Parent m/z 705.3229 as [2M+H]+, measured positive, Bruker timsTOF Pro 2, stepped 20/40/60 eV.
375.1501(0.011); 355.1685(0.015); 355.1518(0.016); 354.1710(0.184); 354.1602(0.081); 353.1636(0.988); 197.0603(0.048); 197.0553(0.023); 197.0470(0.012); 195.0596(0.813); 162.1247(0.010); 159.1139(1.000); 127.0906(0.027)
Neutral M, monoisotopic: 352.1569
What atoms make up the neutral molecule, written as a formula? C16H24N4O3S
Precursor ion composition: C32H49N8O6S2+
Equivalents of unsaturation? 7
Tentative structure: COC(=O)N1CCCN(C(=O)Nc2nc3c(s2)CCCCC3)CC1
What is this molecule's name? methyl 4-({4H,5H,6H,7H,8H-cyclohepta[d][1,3]thiazol-2-yl}carbamoyl)-1,4-diazepane-1-carboxylate
